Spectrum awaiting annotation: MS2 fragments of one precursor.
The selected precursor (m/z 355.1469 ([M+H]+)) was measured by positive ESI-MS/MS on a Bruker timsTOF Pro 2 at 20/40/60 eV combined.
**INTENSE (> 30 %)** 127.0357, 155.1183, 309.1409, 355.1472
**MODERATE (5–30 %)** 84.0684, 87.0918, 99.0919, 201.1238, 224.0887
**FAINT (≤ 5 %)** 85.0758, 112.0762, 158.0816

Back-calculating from [M+H]+, 355.1469 - 1.0073 yields a neutral mass of 354.1396 Da.
Mass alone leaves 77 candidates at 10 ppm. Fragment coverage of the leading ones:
C10H20F2N8O2S -0.5 ppm, 79%
C17H20F2N2O4 +1.4 ppm, 100%
C14H21F3N2O5 -1.8 ppm, 79%
C12H21ClF2N6O2 +3.9 ppm, 81%
C11H21F2N6O3P +4.4 ppm, 100%
Candidate C17H20F2N2O4 preferred (+1.4 ppm, RDBE 8); candidates such as C11H21F2N6O3P achieve the same coverage only with more heteroatom kinds.
Working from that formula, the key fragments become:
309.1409 C16H19F2N2O2+, loss of formic acid (or H2O + CO) (CH2O2)
224.0887 C12H12F2NO+, loss of C5H9NO3
201.1238 C9H17N2O3+, loss of C8H4F2O
155.1183 C8H15N2O+, loss of C9H6F2O3
127.0357 C7H5F2+, loss of C10H16N2O4
Matched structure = 3-{4-[2-(2,5-difluorophenyl)acetyl]piperazin-1-yl}oxolane-3-carboxylic acid, C17H20F2N2O4, OC(=O)C1(N2CCN(C(=O)Cc3cc(F)ccc3F)CC2)CCOC1
